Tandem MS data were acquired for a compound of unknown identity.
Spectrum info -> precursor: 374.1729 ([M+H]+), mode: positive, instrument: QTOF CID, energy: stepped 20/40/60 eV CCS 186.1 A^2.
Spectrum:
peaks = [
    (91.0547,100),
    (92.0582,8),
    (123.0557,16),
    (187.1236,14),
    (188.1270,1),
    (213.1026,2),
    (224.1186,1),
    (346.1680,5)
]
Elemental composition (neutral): C20H19N7O. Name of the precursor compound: 1-benzyl-3,5-dimethyl-N-[3-(1H-1,2,3,4-tetrazol-1-yl)phenyl]-1H-pyrazole-4-carboxamide. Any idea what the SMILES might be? Cc1nn(Cc2ccccc2)c(C)c1C(=O)Nc1cccc(-n2cnnn2)c1.
